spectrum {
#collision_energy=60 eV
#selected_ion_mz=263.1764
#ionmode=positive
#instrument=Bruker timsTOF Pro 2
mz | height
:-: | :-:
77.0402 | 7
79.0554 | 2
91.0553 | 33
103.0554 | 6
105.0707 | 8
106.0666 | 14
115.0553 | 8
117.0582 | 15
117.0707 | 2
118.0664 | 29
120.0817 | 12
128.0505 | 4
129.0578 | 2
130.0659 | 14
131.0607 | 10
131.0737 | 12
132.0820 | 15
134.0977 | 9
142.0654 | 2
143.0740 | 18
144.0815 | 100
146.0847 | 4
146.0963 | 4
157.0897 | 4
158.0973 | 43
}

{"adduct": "[M+H]+", "formula": "C15H22N2O2", "precursor_ion": "C15H23N2O2+", "fragments": "158.0973 C11H12N+; 144.0815 C10H10N+; 91.0553 C7H7+", "rdbe": "6", "groups": "amide, methoxy, aniline nitrogen, benzene ring", "smiles": "CCC1CN(C)c2ccccc2CN1C(=O)COC"}
